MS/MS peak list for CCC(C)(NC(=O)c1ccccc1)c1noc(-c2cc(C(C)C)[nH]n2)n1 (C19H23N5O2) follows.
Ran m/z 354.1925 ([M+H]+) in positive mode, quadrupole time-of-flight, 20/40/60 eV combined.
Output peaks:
354.1934 6 C19H24N5O2+
208.1455 16
201.1031 10
154.0983 25
137.0717 100
122.0481 5
105.0339 22 C7H5O+
77.0386 10 C6H5+
72.0809 3 C4H10N+
